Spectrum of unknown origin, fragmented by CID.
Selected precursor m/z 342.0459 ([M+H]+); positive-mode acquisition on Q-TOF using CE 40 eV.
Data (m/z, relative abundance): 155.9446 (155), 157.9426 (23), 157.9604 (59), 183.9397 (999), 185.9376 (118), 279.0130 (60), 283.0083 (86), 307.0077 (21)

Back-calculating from [M+H]+, 342.0459 - 1.0073 yields a neutral mass of 341.0386 Da.
The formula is C13H16BrN3O3 (+3.3 ppm, RDBE 7).
Subformula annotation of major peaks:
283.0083 C11H12BrN2O2+, loss of C2H5NO
279.0130 C12H12BrN2O+, loss of CH5NO2
183.9397 C6H3BrNO+, loss of C7H14N2O2
157.9604 C5H5BrN+, loss of C8H12N2O3
155.9446 C5H3BrN+, loss of C8H14N2O3
Spectrum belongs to 2-[1-(3-bromopyridine-4-carbonyl)-3-hydroxypiperidin-3-yl]acetamide (C13H16BrN3O3); structure given as NC(=O)CC1(O)CCCN(C(=O)c2ccncc2Br)C1.
